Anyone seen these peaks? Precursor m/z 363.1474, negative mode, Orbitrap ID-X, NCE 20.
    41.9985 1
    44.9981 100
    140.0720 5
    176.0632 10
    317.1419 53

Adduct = [M+HCOO]-
Neutral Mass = 318.1492
Candidate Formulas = C16H19FN4O2 (0.0 ppm), C12H24F2O7 (+0.6 ppm), C13H23ClF4N2 (+1.9 ppm); 19 CHNOPSFCl formulas within 5 ppm
Formula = C16H19FN4O2
Fragments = 317.1419 C16H18FN4O2-; 176.0632 C9H7FN3-; 140.0720 C7H10NO2-
Smiles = C1CC(O)CCC1NC(=O)Nc1cnn(-c2ccccc2F)c1
